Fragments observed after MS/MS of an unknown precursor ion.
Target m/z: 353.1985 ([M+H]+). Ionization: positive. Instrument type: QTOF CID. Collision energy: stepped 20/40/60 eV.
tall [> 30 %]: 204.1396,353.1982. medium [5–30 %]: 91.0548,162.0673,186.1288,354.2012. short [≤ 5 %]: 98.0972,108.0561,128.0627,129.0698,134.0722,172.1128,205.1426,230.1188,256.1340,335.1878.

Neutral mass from [M+H]+: 353.1985 - 1.0073 = 352.1912 Da.
Against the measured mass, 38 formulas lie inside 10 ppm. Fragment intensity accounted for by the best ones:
C17H25FN4O3 +0.4 ppm, 86%
C20H24N4O2 +3.7 ppm, 84%
C17H28N4O2S -5.9 ppm, 79%
C15H25ClN8 +6.1 ppm, 77%
C13H21FN10O +8.1 ppm, 79%
Tie-break: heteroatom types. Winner C20H24N4O2 (+3.7 ppm, RDBE 11); runner-up C17H25FN4O3 needs more element kinds.
Annotated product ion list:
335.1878 C20H23N4O+, loss of water (H2O)
204.1396 C13H18NO+, loss of C7H7N3O
186.1288 C13H16N+, loss of C7H9N3O2
162.0673 C8H8N3O+, loss of C12H17NO
91.0548 C7H7+, loss of C13H18N4O2
Compound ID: (1-{[3-(1-methyl-1H-pyrazol-4-yl)-1,2-oxazol-5-yl]methyl}-3-phenylpiperidin-3-yl)methanol; molecular formula C20H24N4O2; SMILES Cn1cc(-c2cc(CN3CCCC(CO)(c4ccccc4)C3)on2)cn1
